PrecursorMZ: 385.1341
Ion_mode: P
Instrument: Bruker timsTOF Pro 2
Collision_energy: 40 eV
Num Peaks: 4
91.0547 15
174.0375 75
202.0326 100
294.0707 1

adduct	[M+H]+
formula	C19H20N4O3S
diagnostic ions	91.0547 = benzyl/tropylium
rdbe	12
smiles	COC1CC(c2nnc(C)o2)N(C(=O)c2cnc(Cc3ccccc3)s2)C1
